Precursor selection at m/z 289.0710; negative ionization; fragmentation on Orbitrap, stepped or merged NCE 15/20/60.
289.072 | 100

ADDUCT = [M+Cl]-
NEUTRAL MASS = 254.1015
FORMULA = C10H14N4O4
